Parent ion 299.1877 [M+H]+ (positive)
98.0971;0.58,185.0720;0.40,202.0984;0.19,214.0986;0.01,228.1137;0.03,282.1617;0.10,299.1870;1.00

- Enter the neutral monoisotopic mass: 298.1794
- Which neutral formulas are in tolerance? C17H22N4O (+3.6 ppm), C13H27FO6 (+4.2 ppm), C14H28F2O2S (+8.8 ppm); 16 CHNOPSFCl formulas within 10 ppm
- Predicted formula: C17H22N4O
- Formula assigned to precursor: C17H23N4O+
- Assign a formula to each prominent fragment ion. 202.0984 C11H12N3O+; 185.0720 C11H9N2O+; 98.0971 C6H12N+
- Canonical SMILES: Cc1cc(C(=O)N2CCC(N)CC2C)nn1-c1ccccc1
- Instrument: Bruker timsTOF Pro 2
- Collision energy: 20 eV
- CCS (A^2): 175.1
